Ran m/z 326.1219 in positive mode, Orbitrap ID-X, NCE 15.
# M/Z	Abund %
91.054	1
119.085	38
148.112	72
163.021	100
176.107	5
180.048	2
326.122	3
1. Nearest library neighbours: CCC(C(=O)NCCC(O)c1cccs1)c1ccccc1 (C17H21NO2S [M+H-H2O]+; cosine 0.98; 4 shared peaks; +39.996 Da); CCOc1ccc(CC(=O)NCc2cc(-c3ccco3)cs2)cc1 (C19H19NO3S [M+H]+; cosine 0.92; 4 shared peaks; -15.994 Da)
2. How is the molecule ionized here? [M+H]+
3. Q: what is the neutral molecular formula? C19H19NO2S
4. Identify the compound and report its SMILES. CCC(C(=O)NCc1cc(-c2ccoc2)cs1)c1ccccc1
